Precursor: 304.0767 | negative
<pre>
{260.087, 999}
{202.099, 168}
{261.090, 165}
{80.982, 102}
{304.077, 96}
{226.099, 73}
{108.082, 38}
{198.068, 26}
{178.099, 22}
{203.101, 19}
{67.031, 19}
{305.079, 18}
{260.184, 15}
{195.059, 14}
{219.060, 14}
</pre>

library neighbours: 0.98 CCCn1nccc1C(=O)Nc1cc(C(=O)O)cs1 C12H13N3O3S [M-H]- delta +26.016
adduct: [M-H]-
neutral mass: 305.0834
candidate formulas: C14H15N3O3S (+1.8 ppm), C11H16FN3O4S (-1.9 ppm), C17H11F4N (+4.0 ppm); 52 CHNOPSFCl formulas within 10 ppm
formula: C14H15N3O3S
fragments: 260.087 C13H14N3OS-, 80.982 C4HS-
groups: carboxylic acid; amide; thiophene; pyrazole
smiles: O=C(O)c1csc(NC(=O)c2ccnn2CC2CCC2)c1
instrument: Bruker timsTOF Pro 2
collision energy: stepped 20/40/60 eV
ccs: 171.0
